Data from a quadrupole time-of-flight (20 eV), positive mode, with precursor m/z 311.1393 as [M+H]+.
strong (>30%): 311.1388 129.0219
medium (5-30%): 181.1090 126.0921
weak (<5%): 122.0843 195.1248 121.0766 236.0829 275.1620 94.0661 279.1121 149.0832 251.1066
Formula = C13H19ClN6O
Groups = methoxy, tertiary amine, pyrrolidine, pyrazole, aryl chloride
Smiles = COC1CN(Cc2c(Cl)cnn2C)CC1c1cn(C)nn1
